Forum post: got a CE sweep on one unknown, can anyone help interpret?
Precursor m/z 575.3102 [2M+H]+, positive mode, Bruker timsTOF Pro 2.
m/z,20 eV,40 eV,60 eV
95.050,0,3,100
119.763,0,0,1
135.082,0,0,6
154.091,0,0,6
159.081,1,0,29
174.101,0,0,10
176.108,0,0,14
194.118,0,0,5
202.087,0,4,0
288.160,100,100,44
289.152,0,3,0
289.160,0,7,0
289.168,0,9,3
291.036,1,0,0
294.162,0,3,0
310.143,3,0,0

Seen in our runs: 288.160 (C17H22NO3+) tops the low-energy scan, 95.050 (C6H7O+) tops the high-energy scan.
FORMULA: C17H21NO3
SMILES: COc1cccc(C2CC(O)CN2C(=O)C=C2CCC2)c1
NAME: 2-cyclobutylidene-1-[4-hydroxy-2-(3-methoxyphenyl)pyrrolidin-1-yl]ethan-1-one
